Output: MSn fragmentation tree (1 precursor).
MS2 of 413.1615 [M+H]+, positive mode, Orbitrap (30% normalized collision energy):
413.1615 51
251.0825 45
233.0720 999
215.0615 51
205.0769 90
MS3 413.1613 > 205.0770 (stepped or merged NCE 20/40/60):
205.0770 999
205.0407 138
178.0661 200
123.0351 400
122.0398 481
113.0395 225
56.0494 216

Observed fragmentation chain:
C21H22FN4O4+ -(C10H12N2O3)-> C11H10FN2O+
1. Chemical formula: C21H21FN4O4
2. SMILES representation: O=C(c1nn(-c2ccc(F)cc2)cc1OCC)N1CCN(C(=O)c2ccco2)CC1
